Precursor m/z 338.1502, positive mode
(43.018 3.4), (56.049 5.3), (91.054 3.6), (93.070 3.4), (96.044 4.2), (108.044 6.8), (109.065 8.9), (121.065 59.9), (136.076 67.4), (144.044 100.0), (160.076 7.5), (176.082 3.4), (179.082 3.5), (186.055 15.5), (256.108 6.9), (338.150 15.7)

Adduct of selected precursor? [M+H]+
Monoisotopic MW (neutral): 337.1426
Top-ranked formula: C19H19N3O3
Propose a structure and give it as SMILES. CCC(=NNC(=O)c1c(-c2ccccc2)noc1C)c1ccc(C)o1
Which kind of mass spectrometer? Orbitrap ID-X
Energy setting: NCE 30
